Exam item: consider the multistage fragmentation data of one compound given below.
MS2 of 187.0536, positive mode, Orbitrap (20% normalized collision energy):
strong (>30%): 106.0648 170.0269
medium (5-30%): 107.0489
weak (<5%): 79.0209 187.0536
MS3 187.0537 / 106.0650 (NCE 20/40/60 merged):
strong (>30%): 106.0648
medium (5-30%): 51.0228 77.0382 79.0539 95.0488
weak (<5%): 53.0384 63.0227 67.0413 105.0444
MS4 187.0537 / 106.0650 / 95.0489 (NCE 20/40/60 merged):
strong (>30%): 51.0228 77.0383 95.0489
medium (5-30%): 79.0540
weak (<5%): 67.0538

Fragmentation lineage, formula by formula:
C7H11N2O2S+, minus H3NO2S gives C7H8N+
Q: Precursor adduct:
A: [M+H]+
Q: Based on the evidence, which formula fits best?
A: C7H10N2O2S
Q: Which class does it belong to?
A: Benzenesulfonamides
Q: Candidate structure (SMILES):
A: NCc1ccc(S(N)(=O)=O)cc1
Q: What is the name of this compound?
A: mafenide
